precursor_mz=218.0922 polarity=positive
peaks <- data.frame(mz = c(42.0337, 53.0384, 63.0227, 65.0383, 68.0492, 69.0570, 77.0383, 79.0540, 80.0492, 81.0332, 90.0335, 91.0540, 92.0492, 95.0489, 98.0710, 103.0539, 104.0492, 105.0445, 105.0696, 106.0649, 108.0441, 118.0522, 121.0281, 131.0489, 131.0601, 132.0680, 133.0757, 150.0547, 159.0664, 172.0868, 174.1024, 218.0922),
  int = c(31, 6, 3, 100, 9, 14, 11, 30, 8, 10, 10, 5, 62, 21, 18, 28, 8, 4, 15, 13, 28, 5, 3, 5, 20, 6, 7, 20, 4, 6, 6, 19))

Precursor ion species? [M+H]+. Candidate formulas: C11H11N3O2 (-0.9 ppm), C8H15ClF3N (+1.9 ppm), C6H12ClN7 (+3.0 ppm). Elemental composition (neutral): C11H11N3O2. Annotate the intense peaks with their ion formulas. 174.1024 C10H12N3+; 172.0868 C10H10N3+; 98.0710 C4H8N3+; 95.0489 C6H7O+; 79.0540 C6H7+; 77.0383 C6H5+. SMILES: c1(-n2nc(C)nc2C)ccc(C(=O)O)cc1. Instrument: Orbitrap ID-X. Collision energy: 60% (normalized).
